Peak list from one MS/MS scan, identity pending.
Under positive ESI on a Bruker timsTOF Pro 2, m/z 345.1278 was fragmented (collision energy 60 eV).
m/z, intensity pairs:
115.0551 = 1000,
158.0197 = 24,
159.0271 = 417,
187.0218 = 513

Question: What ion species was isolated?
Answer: [M+H]+
Question: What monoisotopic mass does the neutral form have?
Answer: 344.1195
Question: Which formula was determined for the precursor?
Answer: C18H21N2O3S+
Question: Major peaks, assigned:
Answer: 187.0218 C11H7OS+, 159.0271 C10H7S+
Question: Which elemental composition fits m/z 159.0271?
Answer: C10H7S+
Question: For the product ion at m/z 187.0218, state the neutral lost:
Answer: C7H14N2O2
Question: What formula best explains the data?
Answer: C18H20N2O3S
Question: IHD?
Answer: 10
Question: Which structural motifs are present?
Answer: amide, benzene ring, thiophene
Question: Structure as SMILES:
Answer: NC(=O)C1(CNC(=O)c2sccc2-c2ccccc2)CCOCC1
